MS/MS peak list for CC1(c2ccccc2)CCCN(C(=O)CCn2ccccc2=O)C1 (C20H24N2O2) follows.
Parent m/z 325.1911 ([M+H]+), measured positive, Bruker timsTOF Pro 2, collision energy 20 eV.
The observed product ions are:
96.045 55 C5H6NO+
150.056 999 C8H8NO2+
230.155 773 C15H20NO+
325.192 193 C20H25N2O2+
CCS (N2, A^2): 173.6
